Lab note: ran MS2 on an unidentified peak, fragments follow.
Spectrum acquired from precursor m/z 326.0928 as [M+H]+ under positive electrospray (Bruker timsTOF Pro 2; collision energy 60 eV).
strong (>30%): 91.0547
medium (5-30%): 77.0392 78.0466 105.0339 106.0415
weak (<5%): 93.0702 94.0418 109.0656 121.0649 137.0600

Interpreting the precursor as [M+H]+ gives M = 326.0928 - 1.0073, i.e. 325.0855 Da.
Elemental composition C12H15N5O4S (+3.2 ppm, RDBE 8), picked from 66 formulas within 10 ppm.
Peak-by-peak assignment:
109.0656 C7H9O+, loss of C5H7N5O3S
105.0339 C7H5O+, loss of C5H11N5O3S
91.0547 C7H7+, loss of C5H9N5O4S
78.0466 C6H6+, loss of C6H10N5O4S
77.0392 C6H5+, loss of C6H11N5O4S; phenyl
Cleavage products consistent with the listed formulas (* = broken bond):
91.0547 *c1ccc(*)c(C)c1
The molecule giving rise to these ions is CNC(=O)c1nn[nH]c1NS(=O)(=O)c1ccc(OC)c(C)c1 (C12H15N5O4S).
